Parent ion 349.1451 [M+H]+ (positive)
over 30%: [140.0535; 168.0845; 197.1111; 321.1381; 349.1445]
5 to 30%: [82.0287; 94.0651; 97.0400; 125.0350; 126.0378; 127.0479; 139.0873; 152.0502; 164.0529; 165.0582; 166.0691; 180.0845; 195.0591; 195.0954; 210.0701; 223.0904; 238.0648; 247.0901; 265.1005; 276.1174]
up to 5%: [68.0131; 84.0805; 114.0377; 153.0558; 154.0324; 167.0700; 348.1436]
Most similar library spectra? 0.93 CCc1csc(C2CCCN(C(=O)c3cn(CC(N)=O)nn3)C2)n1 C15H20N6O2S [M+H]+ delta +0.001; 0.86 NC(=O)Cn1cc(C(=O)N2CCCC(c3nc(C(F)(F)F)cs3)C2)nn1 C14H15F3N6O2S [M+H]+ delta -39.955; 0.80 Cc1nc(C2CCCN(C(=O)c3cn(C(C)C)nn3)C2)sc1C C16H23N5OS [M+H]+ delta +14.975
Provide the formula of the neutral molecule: C15H20N6O2S
Assign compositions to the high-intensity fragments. 197.1111 C10H17N2S+, 195.0954 C10H15N2S+, 168.0845 C9H14NS+, 140.0535 C7H10NS+, 126.0378 C6H8NS+
Resolved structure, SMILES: Cc1nc(C2CCCN(C(=O)c3cn(CC(N)=O)nn3)C2)sc1C
Which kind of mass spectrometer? Bruker timsTOF Pro 2
Energy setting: stepped 20/40/60 eV
CCS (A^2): 181.6
